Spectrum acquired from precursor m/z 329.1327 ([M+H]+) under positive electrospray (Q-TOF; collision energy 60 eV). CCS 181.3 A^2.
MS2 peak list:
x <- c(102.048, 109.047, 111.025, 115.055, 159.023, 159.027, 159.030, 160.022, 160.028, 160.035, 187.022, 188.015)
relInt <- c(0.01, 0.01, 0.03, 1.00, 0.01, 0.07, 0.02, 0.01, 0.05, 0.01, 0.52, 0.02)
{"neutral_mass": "328.1245", "precursor_ion": "C18H21N2O2S+", "formula": "C18H20N2O2S", "rdbe": "10", "smiles": "NC(=O)CN(C(=O)c1cc(-c2ccccc2)cs1)C1CCCC1"}
